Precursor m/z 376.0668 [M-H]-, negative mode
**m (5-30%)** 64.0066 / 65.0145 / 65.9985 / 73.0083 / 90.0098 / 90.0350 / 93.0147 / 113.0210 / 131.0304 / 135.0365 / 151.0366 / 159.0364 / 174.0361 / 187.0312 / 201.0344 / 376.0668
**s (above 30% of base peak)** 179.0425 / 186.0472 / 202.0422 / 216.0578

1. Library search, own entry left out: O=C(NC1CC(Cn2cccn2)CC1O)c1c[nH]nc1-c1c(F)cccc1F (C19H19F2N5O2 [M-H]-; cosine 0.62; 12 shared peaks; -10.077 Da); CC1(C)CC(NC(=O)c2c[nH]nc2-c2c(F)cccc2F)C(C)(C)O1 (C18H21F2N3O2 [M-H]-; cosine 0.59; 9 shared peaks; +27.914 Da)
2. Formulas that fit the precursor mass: C18H14ClF2N3O2 (-0.5 ppm), C23H17Cl2N (+0.7 ppm), C11H13F6N5OS (-1.1 ppm), C12H24ClNO6S2 (+1.9 ppm), C20H13FN3O2P (+3.0 ppm); 74 CHNOPSFCl formulas within 5 ppm
3. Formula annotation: C18H14ClF2N3O2
4. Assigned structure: O=C(NCC(O)c1cccc(Cl)c1)c1cn[nH]c1-c1c(F)cccc1F
5. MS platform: Orbitrap ID-X, MSn scans merged into one pseudo-MS2
6. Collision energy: NCE 20/40/45/60 merged
